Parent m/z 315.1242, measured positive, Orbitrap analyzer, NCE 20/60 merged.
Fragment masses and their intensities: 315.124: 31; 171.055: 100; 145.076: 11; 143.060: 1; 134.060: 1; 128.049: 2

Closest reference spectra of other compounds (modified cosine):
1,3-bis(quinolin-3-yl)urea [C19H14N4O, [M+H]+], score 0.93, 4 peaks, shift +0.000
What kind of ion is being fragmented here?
[M+H]+
Neutral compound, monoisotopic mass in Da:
314.1168
MolecularFormula:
C19H14N4O
Major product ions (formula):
171.055 C10H7N2O+; 145.076 C9H9N2+
Compound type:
Quinolines and derivatives
Structural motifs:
urea; benzene ring; pyridine
Compound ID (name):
1,3-Di-6-quinolylurea
Suggested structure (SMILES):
O=C(Nc1ccc2ncccc2c1)Nc1ccc2ncccc2c1
